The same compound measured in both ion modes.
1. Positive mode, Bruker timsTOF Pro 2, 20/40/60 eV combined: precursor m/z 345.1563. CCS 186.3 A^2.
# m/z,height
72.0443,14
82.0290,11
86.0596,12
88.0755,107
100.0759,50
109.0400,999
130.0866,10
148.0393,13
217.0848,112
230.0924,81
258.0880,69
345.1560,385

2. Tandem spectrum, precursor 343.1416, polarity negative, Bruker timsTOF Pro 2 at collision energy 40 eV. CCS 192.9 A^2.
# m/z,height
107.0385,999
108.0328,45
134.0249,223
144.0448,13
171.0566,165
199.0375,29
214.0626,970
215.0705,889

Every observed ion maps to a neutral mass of 344.1490 from 345.1563 as [M+H]+; 344.1489 from 343.1416 as [M-H]-.
Empirical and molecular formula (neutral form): C17H20N4O4
Q: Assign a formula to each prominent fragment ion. from the [M+H]+ precursor, 258.0880 C13H12N3O3+, 230.0924 C12H12N3O2+, 109.0400 C5H5N2O+, 100.0759 C5H10NO+, 88.0755 C4H10NO+
Translate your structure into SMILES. Cn1cc(C(=O)Nc2ccc(OCC(=O)N3CCOCC3)cc2)cn1
